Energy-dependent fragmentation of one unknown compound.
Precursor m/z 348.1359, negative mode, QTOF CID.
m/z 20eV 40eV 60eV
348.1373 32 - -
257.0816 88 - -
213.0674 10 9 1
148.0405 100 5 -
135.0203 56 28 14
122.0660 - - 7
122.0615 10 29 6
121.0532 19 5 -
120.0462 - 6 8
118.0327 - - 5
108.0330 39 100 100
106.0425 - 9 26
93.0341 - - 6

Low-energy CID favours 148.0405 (C8H6NO2-), whereas high-energy CID favours 108.0330 (C5H4N2O-).
{"adduct": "[M-H]-", "fragments": "257.0816 C13H11N3O3-, 148.0405 C8H6NO2-, 135.0203 C6H3N2O2-, 122.0615 C7H8NO-, 121.0532 C7H7NO-, 108.0330 C5H4N2O-, 106.0425 C5H4N3-", "formula": "C20H19N3O3", "smiles": "O=C(NCc1cccc(O)c1)Nc1ccc(OCc2ccccc2)nc1"}
